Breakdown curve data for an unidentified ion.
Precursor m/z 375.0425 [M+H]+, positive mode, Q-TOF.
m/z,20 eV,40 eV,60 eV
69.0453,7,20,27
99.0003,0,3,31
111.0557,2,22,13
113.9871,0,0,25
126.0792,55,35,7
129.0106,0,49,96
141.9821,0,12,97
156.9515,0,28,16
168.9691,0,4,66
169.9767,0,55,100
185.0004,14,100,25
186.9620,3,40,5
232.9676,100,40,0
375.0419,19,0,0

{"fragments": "232.9676 C8H6ClO4S+, 186.9620 C7H4ClO2S+, 185.0004 C8H6ClO3+, 168.9691 C7H2ClO3+, 156.9515 C6H2ClOS+, 129.0106 C6H6ClO+, 126.0792 C6H10N2O+, 111.0557 C5H7N2O+", "formula": "C14H15ClN2O6S", "smiles": "C(=O)(O)c1cc(Cl)c(S(=O)(=O)Nc2c(C)noc2CC)cc1OC"}
